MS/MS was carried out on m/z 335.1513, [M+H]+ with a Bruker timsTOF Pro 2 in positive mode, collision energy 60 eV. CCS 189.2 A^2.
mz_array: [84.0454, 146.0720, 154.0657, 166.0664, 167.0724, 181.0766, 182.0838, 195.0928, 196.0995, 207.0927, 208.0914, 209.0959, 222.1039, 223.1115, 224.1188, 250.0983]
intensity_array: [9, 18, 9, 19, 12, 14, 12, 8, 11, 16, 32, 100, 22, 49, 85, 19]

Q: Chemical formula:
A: C19H18N4O2
Q: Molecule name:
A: (2R)-N-(2-methyl-1-phenyl-1H-1,3-benzodiazol-5-yl)-5-oxopyrrolidine-2-carboxamide
Q: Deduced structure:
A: Cc1nc2cc(NC(=O)C3CCC(=O)N3)ccc2n1-c1ccccc1
